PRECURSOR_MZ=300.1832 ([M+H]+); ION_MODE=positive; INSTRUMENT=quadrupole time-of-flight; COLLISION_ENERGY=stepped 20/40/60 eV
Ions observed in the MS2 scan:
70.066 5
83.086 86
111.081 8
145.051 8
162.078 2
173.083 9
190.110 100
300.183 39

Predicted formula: C16H21N5O
Annotated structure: N#Cc1cnc(NC2CCN(C(=O)C3CCCCC3)C2)cn1
Name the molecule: 5-[(1-cyclohexanecarbonylpyrrolidin-3-yl)amino]pyrazine-2-carbonitrile
